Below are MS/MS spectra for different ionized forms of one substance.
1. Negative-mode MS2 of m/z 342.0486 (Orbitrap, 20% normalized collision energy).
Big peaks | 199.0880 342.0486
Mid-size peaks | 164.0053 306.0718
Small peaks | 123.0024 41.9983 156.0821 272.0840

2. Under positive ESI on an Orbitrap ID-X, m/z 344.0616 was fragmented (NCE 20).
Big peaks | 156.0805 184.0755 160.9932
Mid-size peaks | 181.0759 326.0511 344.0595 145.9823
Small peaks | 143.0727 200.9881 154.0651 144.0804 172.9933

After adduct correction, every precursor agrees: 343.0559 from 342.0486 as [M-H]-; 343.0543 from 344.0616 as [M+H]+.
Formula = C17H14ClN3OS
Fragments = from the [M-H]- precursor, 306.0718 C17H12N3OS-; 199.0880 C12H11N2O-; 123.0024 C5H3N2S-
Smiles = O=C(CNc1cccc2ccccc12)NN=Cc1ccc(Cl)s1
